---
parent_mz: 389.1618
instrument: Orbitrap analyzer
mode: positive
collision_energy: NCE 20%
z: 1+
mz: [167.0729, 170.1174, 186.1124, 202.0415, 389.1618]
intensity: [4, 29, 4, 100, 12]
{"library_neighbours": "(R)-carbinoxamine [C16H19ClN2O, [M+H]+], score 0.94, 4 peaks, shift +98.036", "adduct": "[M+H]+", "formula": "C21H25ClN2O3", "fragments": "202.0415 C12H9ClN+, 186.1124 C9H16NO3+, 170.1174 C9H16NO2+", "groups": "carboxylic acid, tertiary amine, benzene ring, pyridine, piperidine, aryl chloride", "smiles": "O=C(O)CCCN1CCC(OC(c2ccc(Cl)cc2)c2ccccn2)CC1", "name": "Bepotastine"}
